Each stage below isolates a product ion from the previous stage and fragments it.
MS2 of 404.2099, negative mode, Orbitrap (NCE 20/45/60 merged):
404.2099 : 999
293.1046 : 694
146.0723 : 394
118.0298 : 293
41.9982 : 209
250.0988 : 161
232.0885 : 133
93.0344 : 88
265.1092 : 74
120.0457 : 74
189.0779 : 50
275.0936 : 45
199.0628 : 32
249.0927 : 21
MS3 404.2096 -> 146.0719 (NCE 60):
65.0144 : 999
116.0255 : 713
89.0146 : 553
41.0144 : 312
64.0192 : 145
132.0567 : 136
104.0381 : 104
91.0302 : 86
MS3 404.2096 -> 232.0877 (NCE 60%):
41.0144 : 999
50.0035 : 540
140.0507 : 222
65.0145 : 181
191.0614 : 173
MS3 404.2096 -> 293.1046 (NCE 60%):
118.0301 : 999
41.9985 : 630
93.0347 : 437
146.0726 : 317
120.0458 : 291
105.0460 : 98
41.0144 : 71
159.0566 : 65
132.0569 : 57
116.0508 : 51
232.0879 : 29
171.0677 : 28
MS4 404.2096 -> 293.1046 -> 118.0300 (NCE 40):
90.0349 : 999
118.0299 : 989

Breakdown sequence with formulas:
C23H26N5O2- -(C15H18N2O2)-> C8H8N3-
C23H26N5O2- -(C7H13N)-> C16H13N4O2- -(C9H9N3O)-> C7H4NO-
Q: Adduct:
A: [M-H]-
Q: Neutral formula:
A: C23H27N5O2
Q: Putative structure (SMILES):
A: Cc1cc(C(=O)NC2CC3(CCN(C)CC3)Oc3ccccc32)c2c(C)[nH]nc2n1
